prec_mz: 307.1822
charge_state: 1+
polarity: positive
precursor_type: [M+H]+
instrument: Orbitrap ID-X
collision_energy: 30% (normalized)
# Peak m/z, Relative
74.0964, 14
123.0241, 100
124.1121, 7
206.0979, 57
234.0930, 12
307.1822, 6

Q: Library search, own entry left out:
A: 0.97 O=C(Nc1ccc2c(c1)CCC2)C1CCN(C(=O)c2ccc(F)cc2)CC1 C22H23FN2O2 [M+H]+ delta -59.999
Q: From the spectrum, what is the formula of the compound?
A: C17H23FN2O2
Q: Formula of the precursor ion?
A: C17H24FN2O2+
Q: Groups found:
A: amide, benzene ring, piperidine, aryl fluoride
Q: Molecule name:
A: N-butyl-1-(2-fluorobenzoyl)piperidine-4-carboxamide
Q: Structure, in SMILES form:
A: CCCCNC(=O)C1CCN(C(=O)c2ccccc2F)CC1
